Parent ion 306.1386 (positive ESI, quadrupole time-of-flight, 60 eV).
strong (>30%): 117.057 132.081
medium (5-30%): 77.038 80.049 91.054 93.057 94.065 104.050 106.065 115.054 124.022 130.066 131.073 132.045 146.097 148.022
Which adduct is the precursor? [M+H]+. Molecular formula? C14H19N5OS. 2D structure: C(C)C(C)c1ccccc1NC(=O)CSc1nnnn1C.
